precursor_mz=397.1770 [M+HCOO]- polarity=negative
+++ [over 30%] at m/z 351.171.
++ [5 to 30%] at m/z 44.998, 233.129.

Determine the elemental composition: C21H24N2O3. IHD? 11. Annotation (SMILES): C1CCN(C(=O)Cc2ccccc2)C1C(=O)NC(C)c1cccc(O)c1. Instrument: Orbitrap ID-X. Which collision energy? NCE 15%.
